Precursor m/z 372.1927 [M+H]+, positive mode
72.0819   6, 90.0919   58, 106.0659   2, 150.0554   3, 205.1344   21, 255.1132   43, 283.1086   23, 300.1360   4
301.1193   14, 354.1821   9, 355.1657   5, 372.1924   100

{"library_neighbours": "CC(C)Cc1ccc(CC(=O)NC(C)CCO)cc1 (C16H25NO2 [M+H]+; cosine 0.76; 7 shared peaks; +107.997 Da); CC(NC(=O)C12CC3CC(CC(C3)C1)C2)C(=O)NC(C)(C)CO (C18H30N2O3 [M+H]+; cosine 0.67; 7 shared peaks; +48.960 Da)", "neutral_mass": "371.1845", "formula": "C20H25N3O4", "fragments": "283.1086 C16H15N2O3+, 255.1132 C15H15N2O2+, 90.0919 C4H12NO+", "name": "2-cyclobutyl-N-(4-{[(1-hydroxybutan-2-yl)carbamoyl]methyl}phenyl)-1,3-oxazole-4-carboxamide", "smiles": "CCC(CO)NC(=O)Cc1ccc(NC(=O)c2coc(C3CCC3)n2)cc1", "instrument": "Bruker timsTOF Pro 2", "collision_energy": "20 eV", "ccs": "203.1"}
